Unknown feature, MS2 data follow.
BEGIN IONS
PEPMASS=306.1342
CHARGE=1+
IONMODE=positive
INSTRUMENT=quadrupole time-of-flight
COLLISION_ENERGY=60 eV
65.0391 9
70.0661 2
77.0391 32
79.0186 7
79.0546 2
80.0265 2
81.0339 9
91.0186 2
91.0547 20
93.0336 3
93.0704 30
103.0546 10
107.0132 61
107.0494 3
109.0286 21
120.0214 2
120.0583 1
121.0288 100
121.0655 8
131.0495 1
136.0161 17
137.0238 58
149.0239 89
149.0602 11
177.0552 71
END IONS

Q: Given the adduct [M+H]+, what is the neutral mass? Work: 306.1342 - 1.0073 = 305.1269 Da.
30 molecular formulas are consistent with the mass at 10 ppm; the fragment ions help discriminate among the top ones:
C9H19N7O3S -0.3 ppm, 84%
C16H19NO5 +2.0 ppm, 100%
C14H21F2NO2S +2.7 ppm, 100%
C10H20N5O4P +5.4 ppm, 72%
C9H16FN7O4 +7.0 ppm, 84%
Tie-break: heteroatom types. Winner C16H19NO5 (+2.0 ppm, RDBE 8); runner-up C14H21F2NO2S needs more element kinds.
How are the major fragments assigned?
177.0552 C10H9O3+, loss of C6H11NO2
149.0239 C8H5O3+, loss of C8H15NO2
137.0238 C7H5O3+, loss of C9H15NO2
121.0288 C7H5O2+, loss of C9H15NO3
107.0132 C6H3O2+, loss of C10H17NO3
93.0704 C7H9+, loss of C9H11NO5
77.0391 C6H5+, loss of C10H15NO5; phenyl
Portions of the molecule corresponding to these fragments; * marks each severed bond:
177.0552 *C(=O)c1ccc2c(c1)OCCCO2
Correct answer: O=C(O)CC1CCCN1C(=O)c1ccc2c(c1)OCCCO2 with formula C16H19NO5
